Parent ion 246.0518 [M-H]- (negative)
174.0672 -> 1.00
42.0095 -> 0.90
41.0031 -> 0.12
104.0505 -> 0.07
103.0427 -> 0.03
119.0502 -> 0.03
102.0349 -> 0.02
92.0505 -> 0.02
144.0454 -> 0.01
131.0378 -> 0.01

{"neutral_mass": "247.0593", "candidate_formulas": "C11H9N3O4 (-0.9 ppm), C7H13F3NO3P (+2.3 ppm), C11H15ClFNS (-2.8 ppm), C6H12F3N3O2S (-4.7 ppm); 10 CHNOPSFCl formulas within 5 ppm", "formula": "C11H9N3O4", "precursor_ion": "C11H8N3O4-", "fragments": "174.0672 C9H8N3O-; 42.0095 N3-; 41.0031 C2HO-", "smiles": "[N-]=[N+]=NCc1cccc(C(O)=CC(=O)C(=O)O)c1", "name": "HIV-1 Integrase Inhibitor", "instrument": "Orbitrap ID-X, MSn scans merged into one pseudo-MS2", "collision_energy": "stepped or merged NCE 15/20/40/60"}
